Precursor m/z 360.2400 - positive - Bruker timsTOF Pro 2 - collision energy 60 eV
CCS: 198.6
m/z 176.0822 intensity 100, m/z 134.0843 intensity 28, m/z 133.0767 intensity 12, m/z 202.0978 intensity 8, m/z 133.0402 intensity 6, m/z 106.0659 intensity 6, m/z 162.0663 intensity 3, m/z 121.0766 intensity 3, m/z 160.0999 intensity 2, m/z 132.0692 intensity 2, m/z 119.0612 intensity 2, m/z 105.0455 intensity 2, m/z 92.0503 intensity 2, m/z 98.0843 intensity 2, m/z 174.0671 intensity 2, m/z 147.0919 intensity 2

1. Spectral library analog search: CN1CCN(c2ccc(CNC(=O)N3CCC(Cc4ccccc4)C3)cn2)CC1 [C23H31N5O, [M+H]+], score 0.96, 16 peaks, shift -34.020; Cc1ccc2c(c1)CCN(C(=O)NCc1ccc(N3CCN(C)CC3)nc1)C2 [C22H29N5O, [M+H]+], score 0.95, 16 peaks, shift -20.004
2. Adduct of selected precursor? [M+H]+
3. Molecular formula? C19H29N5O2
4. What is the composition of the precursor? C19H30N5O2+
5. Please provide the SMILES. CN1CCN(c2ccc(CNC(=O)N3CCC4(CCOC4)C3)cn2)CC1
6. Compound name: N-{[6-(4-methylpiperazin-1-yl)pyridin-3-yl]methyl}-2-oxa-7-azaspiro[4.4]nonane-7-carboxamide
